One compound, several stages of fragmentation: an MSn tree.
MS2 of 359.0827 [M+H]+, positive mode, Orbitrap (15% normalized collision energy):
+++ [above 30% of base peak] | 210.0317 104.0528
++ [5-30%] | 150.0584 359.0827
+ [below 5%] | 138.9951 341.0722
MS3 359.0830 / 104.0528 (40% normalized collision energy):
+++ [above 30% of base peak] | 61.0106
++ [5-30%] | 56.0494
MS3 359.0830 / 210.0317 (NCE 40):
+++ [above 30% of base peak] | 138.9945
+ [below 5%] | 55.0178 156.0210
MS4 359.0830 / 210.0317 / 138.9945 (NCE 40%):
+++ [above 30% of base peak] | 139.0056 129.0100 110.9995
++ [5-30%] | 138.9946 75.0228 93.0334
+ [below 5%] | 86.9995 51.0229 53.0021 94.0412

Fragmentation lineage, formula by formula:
C15H20ClN2O4S+, minus C11H10ClNO4 gives C4H10NS+
C15H20ClN2O4S+, minus C5H11NO2S gives C10H9ClNO2+, minus C3H5NO gives C7H4ClO+
Composition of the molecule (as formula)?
C15H19ClN2O4S
Can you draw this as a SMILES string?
CSCCC(NC(=O)CCNC(=O)c1ccc(Cl)cc1)C(=O)O
